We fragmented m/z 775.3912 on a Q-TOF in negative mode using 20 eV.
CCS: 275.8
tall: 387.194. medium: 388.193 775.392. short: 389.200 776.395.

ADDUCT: [2M-H]-
NEUTRAL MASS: 388.1998
FORMULA: C21H28N2O5
FRAGMENTS: 387.194 C21H27N2O5-
